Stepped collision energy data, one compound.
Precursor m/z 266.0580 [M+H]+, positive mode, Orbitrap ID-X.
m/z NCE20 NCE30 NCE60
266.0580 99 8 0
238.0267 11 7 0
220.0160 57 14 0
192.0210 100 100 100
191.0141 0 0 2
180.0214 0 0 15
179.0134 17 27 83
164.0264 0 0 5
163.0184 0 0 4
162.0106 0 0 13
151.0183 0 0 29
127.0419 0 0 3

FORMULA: C13H12ClNO3
SMILES: CCOC(=O)COc1ccc(Cl)c2cccnc12
